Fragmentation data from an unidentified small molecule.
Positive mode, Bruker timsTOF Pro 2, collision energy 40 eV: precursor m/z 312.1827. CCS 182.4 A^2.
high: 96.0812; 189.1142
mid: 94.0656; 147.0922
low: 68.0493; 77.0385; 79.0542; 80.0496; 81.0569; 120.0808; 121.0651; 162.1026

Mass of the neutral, [M+H]+ basis: 312.1827 - 1.0073 = 311.1754 Da
10 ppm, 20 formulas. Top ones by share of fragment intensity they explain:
C14H22FN5O2 -1.1 ppm, 100%
C17H21N5O +2.6 ppm, 100%
C15H26N3O2P -2.7 ppm, 100%
C16H26ClN3O -3.3 ppm, 100%
Tied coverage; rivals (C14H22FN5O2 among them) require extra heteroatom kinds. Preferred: C17H21N5O, +2.6 ppm, RDBE 10.
Fragments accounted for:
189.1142 C10H13N4+, loss of C7H9NO
147.0922 C9H11N2+, loss of C8H11N3O
96.0812 C6H10N+, loss of C11H12N4O
94.0656 C6H8N+, loss of C11H14N4O
81.0569 C5H7N+, loss of C12H15N4O
79.0542 C6H7+, loss of C11H15N5O
Give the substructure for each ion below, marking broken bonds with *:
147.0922 *c1ccc(N2CCCC2)cn1
96.0812 *C12CCC1CNC2
94.0656 *C12CCC1CNC2
Structure: c1cc(-c2noc(C34CCC3CNC4)n2)ncc1N1CCCC1 (C17H21N5O).
Stereo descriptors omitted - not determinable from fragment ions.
